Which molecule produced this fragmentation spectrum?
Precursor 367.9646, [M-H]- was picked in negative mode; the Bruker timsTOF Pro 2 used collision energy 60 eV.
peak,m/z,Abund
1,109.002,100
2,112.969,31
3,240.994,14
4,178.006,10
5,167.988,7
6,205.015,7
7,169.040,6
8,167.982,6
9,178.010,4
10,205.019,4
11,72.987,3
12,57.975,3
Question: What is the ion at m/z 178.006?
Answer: C9H5ClNO-
Question: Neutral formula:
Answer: C12H8Cl2F3N3OS
Question: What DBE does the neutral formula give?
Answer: 8
Question: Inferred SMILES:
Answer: O=C(CCc1cccc(Cl)c1Cl)Nc1nnc(C(F)(F)F)s1
Question: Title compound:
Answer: 3-(2,3-dichlorophenyl)-N-[5-(trifluoromethyl)-1,3,4-thiadiazol-2-yl]propanamide
